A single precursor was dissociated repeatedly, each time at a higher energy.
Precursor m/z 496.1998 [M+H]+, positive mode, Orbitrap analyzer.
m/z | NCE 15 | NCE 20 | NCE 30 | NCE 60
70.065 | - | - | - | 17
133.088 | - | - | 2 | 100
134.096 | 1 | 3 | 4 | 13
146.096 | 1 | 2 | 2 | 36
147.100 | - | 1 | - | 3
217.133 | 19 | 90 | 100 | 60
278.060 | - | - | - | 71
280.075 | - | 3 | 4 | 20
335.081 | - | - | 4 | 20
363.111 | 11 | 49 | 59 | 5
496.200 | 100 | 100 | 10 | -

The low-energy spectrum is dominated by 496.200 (C25H30N5O4S+), the high-energy spectrum by 133.088 (C9H11N+).
1. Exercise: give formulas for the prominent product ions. 363.111 C16H19N4O4S+, 335.081 C14H15N4O4S+, 280.075 C12H14N3O3S+, 278.060 C12H12N3O3S+, 217.133 C13H17N2O+, 146.096 C10H12N+, 134.096 C9H12N+, 133.088 C9H11N+
2. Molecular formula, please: C25H29N5O4S
3. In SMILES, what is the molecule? O=C(NCCCN1CCCc2ccccc21)c1nnc(-c2ccc(S(=O)(=O)N3CCCC3)cc2)o1
